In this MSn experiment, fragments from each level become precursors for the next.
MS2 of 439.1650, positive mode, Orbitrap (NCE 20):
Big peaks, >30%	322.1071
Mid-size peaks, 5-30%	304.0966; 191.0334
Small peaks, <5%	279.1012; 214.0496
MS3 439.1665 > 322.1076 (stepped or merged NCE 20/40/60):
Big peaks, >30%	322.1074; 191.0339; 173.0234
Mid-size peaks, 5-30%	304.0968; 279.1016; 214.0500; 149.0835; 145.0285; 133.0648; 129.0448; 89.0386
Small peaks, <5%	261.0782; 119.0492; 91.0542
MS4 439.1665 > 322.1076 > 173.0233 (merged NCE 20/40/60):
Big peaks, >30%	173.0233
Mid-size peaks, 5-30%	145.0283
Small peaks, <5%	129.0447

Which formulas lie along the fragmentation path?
C27H23N2O4+ -(C8H7N)-> C19H16NO4+ -(C9H11NO)-> C10H5O3+
1. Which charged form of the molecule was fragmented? [M+H]+
2. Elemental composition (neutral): C27H22N2O4
3. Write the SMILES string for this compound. COc1ccc(C(CNC(=O)c2cc3ccccc3oc2=O)c2c[nH]c3ccccc23)cc1
